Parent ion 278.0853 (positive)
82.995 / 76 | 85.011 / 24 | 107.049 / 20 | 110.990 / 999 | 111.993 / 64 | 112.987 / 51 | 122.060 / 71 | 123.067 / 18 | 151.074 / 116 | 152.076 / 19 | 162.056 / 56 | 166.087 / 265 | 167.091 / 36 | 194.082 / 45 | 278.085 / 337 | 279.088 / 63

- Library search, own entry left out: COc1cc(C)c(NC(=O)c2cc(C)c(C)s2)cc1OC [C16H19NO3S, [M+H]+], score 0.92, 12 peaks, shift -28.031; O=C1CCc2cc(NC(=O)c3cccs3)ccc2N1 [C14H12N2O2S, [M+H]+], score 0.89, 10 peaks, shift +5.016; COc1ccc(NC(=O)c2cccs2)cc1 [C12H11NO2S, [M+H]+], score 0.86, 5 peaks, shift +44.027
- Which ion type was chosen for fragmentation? [M+H]+
- Best-fit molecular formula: C14H15NO3S
- Report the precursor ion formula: C14H16NO3S+
- Deduced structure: s1cccc1C(=O)Nc1cc(OC)c(OC)cc1C
- What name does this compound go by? N-(4,5-dimethoxy-2-methylphenyl)thiophene-2-carboxamide
- Instrument: Bruker timsTOF Pro 2
- Energy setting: stepped 20/40/60 eV
- Collision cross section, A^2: 163.6
